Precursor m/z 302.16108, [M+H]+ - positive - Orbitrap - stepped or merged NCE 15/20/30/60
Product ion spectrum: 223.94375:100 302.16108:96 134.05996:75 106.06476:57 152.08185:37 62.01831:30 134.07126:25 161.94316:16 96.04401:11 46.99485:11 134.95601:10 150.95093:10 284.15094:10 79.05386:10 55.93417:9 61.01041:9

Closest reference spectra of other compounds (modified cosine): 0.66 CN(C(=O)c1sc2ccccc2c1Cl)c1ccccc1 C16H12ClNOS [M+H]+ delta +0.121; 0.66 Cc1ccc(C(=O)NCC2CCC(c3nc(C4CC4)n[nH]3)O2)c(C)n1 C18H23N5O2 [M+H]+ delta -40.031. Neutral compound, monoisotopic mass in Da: 301.1539. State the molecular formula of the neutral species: C15H19N5O2. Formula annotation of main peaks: 152.08185 C7H10N3O+, 134.07126 C7H8N3+, 134.05996 C8H8NO+, 106.06476 C7H8N+, 96.04401 C5H6NO+. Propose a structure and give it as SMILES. CCc1cnccc1C(=O)NCC1CCC(c2ncn[nH]2)O1.
